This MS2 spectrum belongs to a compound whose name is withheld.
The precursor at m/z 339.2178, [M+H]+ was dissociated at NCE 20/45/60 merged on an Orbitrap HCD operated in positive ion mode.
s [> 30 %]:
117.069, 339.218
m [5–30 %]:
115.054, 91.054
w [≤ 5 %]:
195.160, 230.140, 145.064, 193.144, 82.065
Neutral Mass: 338.2107
Precursor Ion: C20H27N4O+
Fragments: 195.160 C10H19N4+, 145.064 C10H9O+, 117.069 C9H9+, 115.054 C9H7+, 91.054 C7H7+
Formula: C20H26N4O
Rdbe: 10
Groups: amide, benzene ring, piperidine
Smiles: CCCn1cnnc1C1CCN(C(=O)C2(c3ccccc3)CC2)CC1
Name: 1-(1-PHENYLCYCLOPROPANECARBONYL)-4-(4-PROPYL-4H-1,2,4-TRIAZOL-3-YL)PIPERIDINE
